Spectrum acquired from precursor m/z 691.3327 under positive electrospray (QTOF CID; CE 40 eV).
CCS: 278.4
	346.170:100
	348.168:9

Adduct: [2M+H]+
Formula: C17H23N5OS
Fragments: 346.170 C17H24N5OS+
